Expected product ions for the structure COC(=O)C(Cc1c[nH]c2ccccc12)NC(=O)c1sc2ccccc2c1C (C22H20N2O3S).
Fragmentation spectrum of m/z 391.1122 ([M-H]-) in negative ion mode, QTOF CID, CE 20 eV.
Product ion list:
strong (>30%): 230.028 [C12H8NO2S-] 262.055 [C13H12NO3S-]
medium (5-30%): 114.020 [C4H4NO3-] 147.028 [C9H7S-] 391.112 [C22H19N2O3S-]
weak (<5%): 98.996
